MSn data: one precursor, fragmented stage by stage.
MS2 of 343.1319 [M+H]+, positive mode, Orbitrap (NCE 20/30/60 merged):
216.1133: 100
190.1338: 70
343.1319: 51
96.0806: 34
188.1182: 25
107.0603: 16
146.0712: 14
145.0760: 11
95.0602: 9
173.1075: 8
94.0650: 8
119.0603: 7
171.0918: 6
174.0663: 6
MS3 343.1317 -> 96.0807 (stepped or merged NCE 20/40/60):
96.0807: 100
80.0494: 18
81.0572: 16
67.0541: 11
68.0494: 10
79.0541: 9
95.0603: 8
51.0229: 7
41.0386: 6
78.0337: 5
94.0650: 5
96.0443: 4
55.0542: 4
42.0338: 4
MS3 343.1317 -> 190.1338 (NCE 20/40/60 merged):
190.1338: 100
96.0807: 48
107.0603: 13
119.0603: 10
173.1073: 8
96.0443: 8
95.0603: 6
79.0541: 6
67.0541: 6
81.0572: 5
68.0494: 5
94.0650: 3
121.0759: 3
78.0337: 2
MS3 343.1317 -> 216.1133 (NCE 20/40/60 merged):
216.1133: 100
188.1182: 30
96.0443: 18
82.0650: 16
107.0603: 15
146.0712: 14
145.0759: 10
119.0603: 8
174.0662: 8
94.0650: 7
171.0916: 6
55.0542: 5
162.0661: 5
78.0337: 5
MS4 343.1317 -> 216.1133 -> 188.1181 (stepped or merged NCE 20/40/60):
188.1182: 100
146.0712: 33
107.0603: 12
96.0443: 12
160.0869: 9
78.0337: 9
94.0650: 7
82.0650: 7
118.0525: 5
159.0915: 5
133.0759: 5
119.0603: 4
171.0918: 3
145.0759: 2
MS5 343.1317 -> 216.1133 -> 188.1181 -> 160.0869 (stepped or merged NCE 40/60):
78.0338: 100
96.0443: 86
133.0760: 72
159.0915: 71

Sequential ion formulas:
C18H20ClN4O+ -(C12H10ClN3O)-> C6H10N+
C18H20ClN4O+ -(C7H4ClNO)-> C11H16N3+
C18H20ClN4O+ -(C6H6ClN)-> C12H14N3O+ -(CO)-> C11H14N3+ -(C2H4)-> C9H10N3+
{"formula": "C18H19ClN4O", "smiles": "c1(N2CC3CCN(C(=O)Nc4ccccc4Cl)C3C2)ccccn1"}
